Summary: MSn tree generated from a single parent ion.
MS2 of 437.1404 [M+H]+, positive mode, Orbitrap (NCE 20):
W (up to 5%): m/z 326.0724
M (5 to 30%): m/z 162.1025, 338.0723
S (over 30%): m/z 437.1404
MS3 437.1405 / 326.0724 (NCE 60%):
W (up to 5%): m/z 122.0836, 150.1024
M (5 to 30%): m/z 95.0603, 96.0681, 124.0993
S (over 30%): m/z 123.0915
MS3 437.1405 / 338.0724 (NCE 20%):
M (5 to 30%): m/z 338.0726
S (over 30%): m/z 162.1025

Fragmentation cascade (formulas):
C20H26ClN4O3S+, minus C6H9NO gives C14H17ClN3O2S+
C20H26ClN4O3S+, minus C5H9NO gives C15H17ClN3O2S+
{"formula": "C20H25ClN4O3S", "smiles": "O=C(NCc1nc2c(n1CC)CN(S(=O)(=O)c1ccc(Cl)cc1)CC2)C1CCC1"}
